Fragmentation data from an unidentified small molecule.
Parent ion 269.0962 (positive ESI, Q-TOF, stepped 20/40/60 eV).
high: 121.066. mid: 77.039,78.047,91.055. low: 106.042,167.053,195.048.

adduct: [M+H]+
formula: C12H16N2O3S
smiles: c1(CSCC(=O)NC(=O)NC)cccc(OC)c1
